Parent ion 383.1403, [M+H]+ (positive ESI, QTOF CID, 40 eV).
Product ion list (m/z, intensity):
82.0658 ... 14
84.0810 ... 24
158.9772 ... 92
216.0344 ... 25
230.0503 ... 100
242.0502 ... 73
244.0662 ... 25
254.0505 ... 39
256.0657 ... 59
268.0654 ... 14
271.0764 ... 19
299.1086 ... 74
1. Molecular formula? C18H24Cl2N4O
2. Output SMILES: Cc1nc(CN2CCCN(CCCc3c(Cl)cccc3Cl)CC2)no1
